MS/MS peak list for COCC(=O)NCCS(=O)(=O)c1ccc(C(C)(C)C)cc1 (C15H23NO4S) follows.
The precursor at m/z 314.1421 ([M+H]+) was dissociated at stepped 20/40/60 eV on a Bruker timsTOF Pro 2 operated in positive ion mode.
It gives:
above 30% of base peak at m/z 254.122 [C13H20NO2S+], 314.143 [C15H24NO4S+].
5-30% at m/z 91.055, 105.070, 116.071 [C5H10NO2+], 133.102 [C10H13+], 147.117, 197.064 [C10H13O2S+], 225.095 [C12H17O2S+], 296.132 [C15H22NO3S+].
below 5% at m/z 120.012 [C3H6NO2S+].
